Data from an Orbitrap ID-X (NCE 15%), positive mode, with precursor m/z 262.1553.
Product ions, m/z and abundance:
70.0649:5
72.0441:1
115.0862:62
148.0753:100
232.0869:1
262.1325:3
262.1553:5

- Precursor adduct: [M+H]+
- Which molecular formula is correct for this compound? C14H19N3O2
- SMILES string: O=C(NC1CCCc2[nH]c(=O)ccc21)C1CCCN1
